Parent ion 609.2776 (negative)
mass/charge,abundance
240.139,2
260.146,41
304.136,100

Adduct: [2M-H]-
Formula: C17H20FNO3
Fragments: 260.146 C16H19FNO-
Groups: carboxylic acid; amide; benzene ring
Smiles: c1cc(C(=O)O)cc2c1CCN(C(=O)C1CCCC(F)C1)C2
Instrument: Bruker timsTOF Pro 2
Collision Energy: stepped 20/40/60 eV
Ccs: 244.2
